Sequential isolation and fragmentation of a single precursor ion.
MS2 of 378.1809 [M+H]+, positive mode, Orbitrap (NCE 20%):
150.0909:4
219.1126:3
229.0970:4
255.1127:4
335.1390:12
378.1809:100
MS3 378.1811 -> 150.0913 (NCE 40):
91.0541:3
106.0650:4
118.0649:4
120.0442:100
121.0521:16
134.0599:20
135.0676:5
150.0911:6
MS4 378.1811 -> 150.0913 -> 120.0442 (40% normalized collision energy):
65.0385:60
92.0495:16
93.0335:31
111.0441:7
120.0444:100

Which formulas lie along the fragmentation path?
C22H24N3O3+ -(C13H12N2O2)-> C9H12NO+ -(C2H6)-> C7H6NO+
Best-fit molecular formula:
C22H23N3O3
Inferred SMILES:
Cc1ccc(-c2cc(C(=O)N3CCN(c4ccccc4OC)CC3)no2)cc1
